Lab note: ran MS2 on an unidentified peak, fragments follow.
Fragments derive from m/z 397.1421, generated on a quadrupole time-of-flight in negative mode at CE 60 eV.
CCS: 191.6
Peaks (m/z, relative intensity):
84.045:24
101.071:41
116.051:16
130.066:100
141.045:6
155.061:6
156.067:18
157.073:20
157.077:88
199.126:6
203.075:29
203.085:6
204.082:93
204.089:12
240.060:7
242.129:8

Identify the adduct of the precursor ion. [M-H]-. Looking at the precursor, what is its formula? C21H22ClN4O2-. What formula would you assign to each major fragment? 242.129 C14H16N3O-; 204.082 C15H10N-; 203.075 C15H9N-; 157.077 C10H9N2-; 130.066 C9H8N-; 116.051 C8H6N-; 101.071 C4H9N2O-; 84.045 C4H6NO-. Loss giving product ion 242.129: C7H6ClNO. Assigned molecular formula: C21H23ClN4O2. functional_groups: amide; urea; benzene ring; indole; aryl chloride. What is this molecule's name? 4-(carbamoylamino)-N-[2-(2-chlorophenyl)-2-(1H-indol-3-yl)ethyl]butanamide. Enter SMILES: NC(=O)NCCCC(=O)NCC(c1ccccc1Cl)c1c[nH]c2ccccc12.
